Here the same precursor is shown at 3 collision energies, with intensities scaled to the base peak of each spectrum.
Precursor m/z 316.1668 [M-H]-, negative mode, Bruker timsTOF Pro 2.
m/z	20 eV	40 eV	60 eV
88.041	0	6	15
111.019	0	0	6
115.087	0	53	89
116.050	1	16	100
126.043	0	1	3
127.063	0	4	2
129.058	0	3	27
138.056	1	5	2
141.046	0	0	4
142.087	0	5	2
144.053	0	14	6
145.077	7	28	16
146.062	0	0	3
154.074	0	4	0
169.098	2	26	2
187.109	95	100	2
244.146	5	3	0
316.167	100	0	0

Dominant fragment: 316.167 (C17H22N3O3-) at low energy, 116.050 (C8H6N-) at high energy.
Q: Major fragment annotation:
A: 187.109 C8H15N2O3-, 169.098 C8H13N2O2-, 145.077 C9H9N2-, 144.053 C5H8N2O3-, 129.058 C9H7N-, 116.050 C8H6N-, 115.087 C5H11N2O-, 88.041 C3H6NO2-
Q: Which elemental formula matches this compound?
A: C17H23N3O3
Q: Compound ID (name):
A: (2S)-N-[(1H-indol-2-yl)methyl]-2-(2-methoxyacetamido)-3-methylbutanamide
Q: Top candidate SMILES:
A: COCC(=O)NC(C(=O)NCc1cc2ccccc2[nH]1)C(C)C
